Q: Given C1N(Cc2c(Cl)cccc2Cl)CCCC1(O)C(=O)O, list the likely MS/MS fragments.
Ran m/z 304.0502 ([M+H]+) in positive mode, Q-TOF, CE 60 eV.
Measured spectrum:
{"mass": [89.0395,99.0004,123.0003,124.0076,132.9614,158.9770],
 "i": [9,6,27,14,5,100],
 "ion": ["C7H5+","","C7H4Cl+","C7H5Cl+","","C7H5Cl2+"]}
Ion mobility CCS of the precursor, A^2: 158.2
